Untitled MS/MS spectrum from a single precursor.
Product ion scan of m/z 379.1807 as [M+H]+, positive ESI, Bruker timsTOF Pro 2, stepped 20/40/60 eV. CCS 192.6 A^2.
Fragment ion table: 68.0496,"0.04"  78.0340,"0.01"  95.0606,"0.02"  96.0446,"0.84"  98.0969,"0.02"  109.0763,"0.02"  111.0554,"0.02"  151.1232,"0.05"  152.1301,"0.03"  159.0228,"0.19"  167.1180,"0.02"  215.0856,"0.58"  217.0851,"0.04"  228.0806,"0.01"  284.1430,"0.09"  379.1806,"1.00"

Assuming [M+H]+, subtracting the adduct gives 379.1807 - 1.0073 = 378.1734 Da for the neutral.
Mass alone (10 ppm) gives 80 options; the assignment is C18H26N4O3S, error +2.3 ppm, RDBE 8.
Annotated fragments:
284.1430 C13H22N3O2S+, loss of C5H5NO
151.1232 C9H15N2+, loss of C9H12N2O3S
96.0446 C5H6NO+, loss of C13H21N3O2S
68.0496 C4H6N+, loss of C14H21N3O3S
Fragment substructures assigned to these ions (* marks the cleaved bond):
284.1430 *C1CCN(S(=O)(=O)c2c(C)nn(CC(C)C)c2C)C1
151.1232 *c1c(C)nn(CC(C)C)c1C
96.0446 *Oc1cccnc1
68.0496 *C1CCN(*)C1
Spectrum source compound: Cc1nn(CC(C)C)c(C)c1S(=O)(=O)N1CCC(Oc2cccnc2)C1, C18H26N4O3S.
